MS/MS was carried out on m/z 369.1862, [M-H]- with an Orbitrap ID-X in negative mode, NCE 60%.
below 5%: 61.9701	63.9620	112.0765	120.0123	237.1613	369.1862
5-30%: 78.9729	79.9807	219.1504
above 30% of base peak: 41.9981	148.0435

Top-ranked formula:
C18H30N2O4S
Q: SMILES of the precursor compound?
O=C(NC1CCC(C(=O)NS(=O)(=O)CC2CCC2)CC1)C1CCCC1
